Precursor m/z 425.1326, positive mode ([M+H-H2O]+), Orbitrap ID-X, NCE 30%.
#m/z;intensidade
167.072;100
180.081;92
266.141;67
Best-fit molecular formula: C23H23FN2O4S. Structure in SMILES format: c1cc(F)ccc1S(=O)(=O)N(CCO)CC(O)Cn1c2ccccc2c2ccccc21.
